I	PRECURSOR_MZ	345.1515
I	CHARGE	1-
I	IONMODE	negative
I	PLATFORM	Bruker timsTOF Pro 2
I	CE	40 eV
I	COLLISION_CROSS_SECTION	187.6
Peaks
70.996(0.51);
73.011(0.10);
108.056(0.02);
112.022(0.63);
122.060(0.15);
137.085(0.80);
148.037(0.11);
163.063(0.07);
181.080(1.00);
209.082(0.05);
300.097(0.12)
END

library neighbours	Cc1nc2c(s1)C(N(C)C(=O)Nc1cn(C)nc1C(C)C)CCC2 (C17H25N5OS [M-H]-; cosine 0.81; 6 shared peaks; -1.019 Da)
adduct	[M-H]-
neutral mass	346.1576
candidate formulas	C11H17F3N10 (-0.6 ppm), C16H22N6OS (+3.5 ppm), C13H20F2N6O3 (+6.6 ppm); 60 CHNOPSFCl formulas within 10 ppm
formula	C16H22N6OS
fragments	181.080 C9H13N2S-; 163.063 C7H7N4O-; 112.022 C5H6NS-
rdbe	9
smiles	Cc1nc2c(s1)C(N(C)C(=O)Nc1cncnc1N(C)C)CCC2
